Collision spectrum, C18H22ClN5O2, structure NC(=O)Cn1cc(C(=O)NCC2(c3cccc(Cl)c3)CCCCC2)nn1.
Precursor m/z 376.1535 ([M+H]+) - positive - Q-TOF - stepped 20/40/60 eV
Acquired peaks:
95.087	3	C7H11+
97.041	19
99.056	5
103.055	3	C8H7+
115.054	3	C9H7+
125.022	100
126.020	3
139.032	18	C8H8Cl+
151.032	5	C9H8Cl+
207.095	15	C13H16Cl+
224.121	23	C13H19ClN+
274.101	3
303.126	3
321.137	12
348.149	12
376.155	13	C18H23ClN5O2+
Collision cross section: 190.7
